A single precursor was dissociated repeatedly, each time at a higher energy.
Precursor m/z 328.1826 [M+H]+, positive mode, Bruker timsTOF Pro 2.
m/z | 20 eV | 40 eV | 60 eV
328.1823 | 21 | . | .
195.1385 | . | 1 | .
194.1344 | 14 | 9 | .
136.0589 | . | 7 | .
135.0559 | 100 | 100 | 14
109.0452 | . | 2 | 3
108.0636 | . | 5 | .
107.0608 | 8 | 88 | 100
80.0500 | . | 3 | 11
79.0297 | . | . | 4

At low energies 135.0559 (C7H7N2O+) dominates the spectrum; 107.0608 (C6H7N2+) does so at high energies.
fragments: 194.1344 C12H17FN+, 135.0559 C7H7N2O+, 107.0608 C6H7N2+, 80.0500 C5H6N+
formula: C19H22FN3O
smiles: O=C(CCc1ccncn1)N1CCCC(c2ccc(F)cc2)CC1
name: 1-[4-(4-fluorophenyl)azepan-1-yl]-3-(pyrimidin-4-yl)propan-1-one
